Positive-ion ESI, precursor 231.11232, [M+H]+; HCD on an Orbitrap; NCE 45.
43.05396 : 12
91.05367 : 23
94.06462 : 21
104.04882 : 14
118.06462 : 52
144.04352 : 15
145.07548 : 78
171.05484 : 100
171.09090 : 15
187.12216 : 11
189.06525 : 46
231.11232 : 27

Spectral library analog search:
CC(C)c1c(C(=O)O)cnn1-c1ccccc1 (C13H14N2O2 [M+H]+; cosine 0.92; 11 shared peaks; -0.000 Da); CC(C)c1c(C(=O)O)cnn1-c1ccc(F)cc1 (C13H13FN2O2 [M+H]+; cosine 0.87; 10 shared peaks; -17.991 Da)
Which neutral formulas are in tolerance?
C10H18ClF3 (+0.6 ppm), C13H14N2O2 (-2.1 ppm), C5H16ClFN6O (-3.4 ppm), C6H11FN8O (+4.6 ppm); 6 CHNOPSFCl formulas within 5 ppm
What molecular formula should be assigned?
C13H14N2O2
Assign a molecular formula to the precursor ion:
C13H15N2O2+
Marker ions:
91.05367 = benzyl/tropylium
SMILES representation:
Cc1cc(C)n(Cc2ccc(C(=O)O)cc2)n1
